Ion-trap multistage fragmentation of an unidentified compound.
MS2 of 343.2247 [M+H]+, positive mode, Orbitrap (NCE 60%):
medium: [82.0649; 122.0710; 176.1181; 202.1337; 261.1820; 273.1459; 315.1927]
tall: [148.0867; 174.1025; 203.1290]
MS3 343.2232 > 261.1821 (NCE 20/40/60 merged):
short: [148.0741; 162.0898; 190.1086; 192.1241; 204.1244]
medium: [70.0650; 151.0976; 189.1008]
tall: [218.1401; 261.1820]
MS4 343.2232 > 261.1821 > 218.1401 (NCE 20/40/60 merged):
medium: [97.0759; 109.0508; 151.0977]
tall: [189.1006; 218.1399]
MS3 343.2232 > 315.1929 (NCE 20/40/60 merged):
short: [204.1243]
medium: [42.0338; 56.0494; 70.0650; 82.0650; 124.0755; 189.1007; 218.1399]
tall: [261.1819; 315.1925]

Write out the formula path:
C18H27N6O+ -(C5H6O)-> C13H21N6+ -(C2H5N)-> C11H16N5+
C18H27N6O+ -(C2H4)-> C16H23N6O+
- Assigned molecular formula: C18H26N6O
- In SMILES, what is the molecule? CC(C)c1noc(CN2CCN(c3cc(C4CCC4)ncn3)CC2)n1
